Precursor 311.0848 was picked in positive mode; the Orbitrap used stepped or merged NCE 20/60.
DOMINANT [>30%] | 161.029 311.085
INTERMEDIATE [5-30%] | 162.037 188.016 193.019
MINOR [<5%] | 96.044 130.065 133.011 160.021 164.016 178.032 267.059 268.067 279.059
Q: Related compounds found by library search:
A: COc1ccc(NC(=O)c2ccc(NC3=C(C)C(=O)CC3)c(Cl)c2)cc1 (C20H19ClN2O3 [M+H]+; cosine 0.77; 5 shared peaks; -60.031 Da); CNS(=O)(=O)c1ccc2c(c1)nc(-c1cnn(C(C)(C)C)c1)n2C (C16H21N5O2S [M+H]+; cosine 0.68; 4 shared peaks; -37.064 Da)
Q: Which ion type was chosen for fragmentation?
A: [M+H]+
Q: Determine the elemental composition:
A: C17H14N2O2S
Q: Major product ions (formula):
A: 188.016 C10H6NOS+; 162.037 C9H8NS+; 161.029 C9H7NS+
Q: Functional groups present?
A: amide, methoxy, benzene ring, pyridine, thiophene
Q: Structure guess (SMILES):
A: COc1ccc(NC(=O)c2ccc(-c3ccsc3)nc2)cc1
Q: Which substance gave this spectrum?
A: N-(4-METHOXYPHENYL)-6-(THIOPHEN-3-YL)PYRIDINE-3-CARBOXAMIDE
